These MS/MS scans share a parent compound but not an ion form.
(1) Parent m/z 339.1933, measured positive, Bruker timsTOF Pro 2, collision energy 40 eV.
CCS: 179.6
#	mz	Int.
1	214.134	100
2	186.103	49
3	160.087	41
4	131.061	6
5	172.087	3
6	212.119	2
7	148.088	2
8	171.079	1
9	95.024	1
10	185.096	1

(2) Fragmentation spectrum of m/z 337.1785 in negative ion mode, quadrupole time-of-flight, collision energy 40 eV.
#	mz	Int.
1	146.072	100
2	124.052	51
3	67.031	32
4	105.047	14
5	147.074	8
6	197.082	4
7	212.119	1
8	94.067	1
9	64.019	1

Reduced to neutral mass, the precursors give 338.1860 from 339.1933 as [M+H]+; 338.1858 from 337.1785 as [M-H]-.
- Give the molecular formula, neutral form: C18H22N6O
- Can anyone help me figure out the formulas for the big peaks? from the [M+H]+ precursor, 214.134 C13H16N3+, 186.103 C11H12N3+, 172.087 C10H10N3+, 160.087 C9H10N3+, 131.061 C8H7N2+
- Elucidated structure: CNC(=O)c1ccn(C2CCCN(c3cc(C)nc(C)c3C#N)C2)n1
